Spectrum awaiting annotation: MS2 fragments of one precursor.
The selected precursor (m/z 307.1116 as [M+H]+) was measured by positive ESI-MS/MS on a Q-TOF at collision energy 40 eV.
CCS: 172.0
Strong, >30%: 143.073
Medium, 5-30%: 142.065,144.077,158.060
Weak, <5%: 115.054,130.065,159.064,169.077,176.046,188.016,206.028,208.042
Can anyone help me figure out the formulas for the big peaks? 206.028 C10H8NO2S+; 143.073 C10H9N+; 142.065 C10H8N+. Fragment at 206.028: C10H8NO2S+. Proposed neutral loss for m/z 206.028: C5H11NO. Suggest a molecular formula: C15H18N2O3S. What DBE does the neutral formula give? 8. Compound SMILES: Cc1ccc2ncccc2c1S(=O)(=O)NCC(O)C1CC1.
